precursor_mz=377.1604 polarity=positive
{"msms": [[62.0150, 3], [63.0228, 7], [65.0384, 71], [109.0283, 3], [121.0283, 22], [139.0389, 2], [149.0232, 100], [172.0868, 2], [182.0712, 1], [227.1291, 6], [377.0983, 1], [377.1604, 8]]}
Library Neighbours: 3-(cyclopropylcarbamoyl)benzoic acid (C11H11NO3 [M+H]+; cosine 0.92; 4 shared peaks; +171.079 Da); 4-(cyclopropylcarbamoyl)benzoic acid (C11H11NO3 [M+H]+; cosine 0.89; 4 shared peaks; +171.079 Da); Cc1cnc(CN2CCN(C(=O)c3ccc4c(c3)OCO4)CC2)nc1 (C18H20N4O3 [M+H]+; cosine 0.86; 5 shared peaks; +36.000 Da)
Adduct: [M+H]+
Formula: C21H20N4O3
Fragments: 227.1291 C13H15N4+, 149.0232 C8H5O3+, 121.0283 C7H5O2+, 65.0384 C5H5+, 63.0228 C5H3+
Smiles: O=C(c1ccc2c(c1)OCO2)N1CCN(c2cc(-c3ccccc3)[nH]n2)CC1
Instrument: Orbitrap ID-X, MSn scans merged into one pseudo-MS2
Collision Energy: stepped or merged NCE 20/30/40/60
